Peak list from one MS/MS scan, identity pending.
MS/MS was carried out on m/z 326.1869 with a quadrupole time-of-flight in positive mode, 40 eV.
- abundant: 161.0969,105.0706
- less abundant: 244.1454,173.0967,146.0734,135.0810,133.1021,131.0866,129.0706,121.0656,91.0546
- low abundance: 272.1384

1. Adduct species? [M+H]+
2. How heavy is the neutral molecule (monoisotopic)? 325.1790
3. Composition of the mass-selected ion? C19H24N3O2+
4. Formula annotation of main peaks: 161.0969 C11H13O+, 146.0734 C8H8N3+, 105.0706 C8H9+
5. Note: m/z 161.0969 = C11H13O+
6. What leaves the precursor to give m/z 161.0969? C8H11N3O
7. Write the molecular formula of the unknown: C19H23N3O2
8. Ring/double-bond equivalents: 10
9. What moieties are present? amide; methoxy; benzene ring; pyrazole
10. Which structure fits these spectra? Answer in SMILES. COc1cc(C2(C(=O)Nc3cnn(CC4CC4)c3)CC2)ccc1C
11. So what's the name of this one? N-[1-(cyclopropylmethyl)-1H-pyrazol-4-yl]-1-(3-methoxy-4-methylphenyl)cyclopropane-1-carboxamide
